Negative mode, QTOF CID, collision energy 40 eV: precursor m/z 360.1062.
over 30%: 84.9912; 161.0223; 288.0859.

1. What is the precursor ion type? [M-H]-
2. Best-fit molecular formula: C16H18F3NO5
3. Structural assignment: O=C(O)CCN(C(=O)c1ccc(OC(F)(F)F)cc1)C1CCOCC1
